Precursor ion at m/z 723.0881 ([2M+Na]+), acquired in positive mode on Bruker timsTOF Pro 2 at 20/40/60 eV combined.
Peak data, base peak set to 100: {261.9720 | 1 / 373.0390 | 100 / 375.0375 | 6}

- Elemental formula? C16H15ClN2O3S
